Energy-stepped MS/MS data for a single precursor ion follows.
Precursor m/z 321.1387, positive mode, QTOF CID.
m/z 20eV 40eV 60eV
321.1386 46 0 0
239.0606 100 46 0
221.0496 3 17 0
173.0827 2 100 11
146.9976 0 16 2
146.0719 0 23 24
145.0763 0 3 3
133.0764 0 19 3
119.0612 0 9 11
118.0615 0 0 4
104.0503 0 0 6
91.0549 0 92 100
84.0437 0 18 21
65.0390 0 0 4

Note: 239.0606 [C9H11N4O2S+] is the top peak at low CE, replaced by 91.0549 [C7H7+] once the energy is high.
Adduct: [M+H]+
Formula: C15H20N4O2S
Smiles: Cc1cccc(S(=O)(=O)Nc2ncn(C3CCCCC3)n2)c1
